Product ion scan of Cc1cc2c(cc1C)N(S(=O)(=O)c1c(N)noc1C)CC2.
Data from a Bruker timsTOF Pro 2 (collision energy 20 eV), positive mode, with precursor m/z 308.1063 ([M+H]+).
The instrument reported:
146.0973 (999), 163.0179 (346), 308.1069 (302), 201.1268 (226), 145.0072 (152), 148.1119 (110), 227.1188 (74), 244.1453 (72)
